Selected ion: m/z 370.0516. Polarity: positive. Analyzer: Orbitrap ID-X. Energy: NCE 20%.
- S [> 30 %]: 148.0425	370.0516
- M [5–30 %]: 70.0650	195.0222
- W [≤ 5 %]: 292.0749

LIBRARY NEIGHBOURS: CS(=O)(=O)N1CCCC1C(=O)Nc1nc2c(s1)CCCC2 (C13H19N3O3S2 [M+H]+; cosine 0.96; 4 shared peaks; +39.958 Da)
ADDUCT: [M+H]+
FORMULA: C14H15N3O5S2
PRECURSOR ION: C14H16N3O5S2+
FRAGMENTS: 195.0222 C8H7N2O2S+, 148.0425 C5H10NO2S+, 70.0650 C4H8N+
SMILES: N1(S(C)(=O)=O)CCCC1C(=O)Nc1nc2cc3c(cc2s1)OCO3
